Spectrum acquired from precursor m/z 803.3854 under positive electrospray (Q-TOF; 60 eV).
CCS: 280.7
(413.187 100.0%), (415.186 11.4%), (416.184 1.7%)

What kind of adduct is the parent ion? [2M+Na]+. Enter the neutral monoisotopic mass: 390.1977. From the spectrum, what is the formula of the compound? C21H30N2O3S.
